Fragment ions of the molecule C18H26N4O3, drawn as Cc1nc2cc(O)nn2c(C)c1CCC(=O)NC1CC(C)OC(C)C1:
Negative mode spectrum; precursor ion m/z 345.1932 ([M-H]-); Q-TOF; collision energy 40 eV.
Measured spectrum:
107.0616	5
126.0924	31
146.0727	7
147.0786	4
147.0928	19
161.0718	4
162.0680	79
170.1185	15
173.0709	3
174.0675	84
175.0750	64
188.0834	9
190.0989	100
216.0789	8
345.1942	54
Collision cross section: 184.2
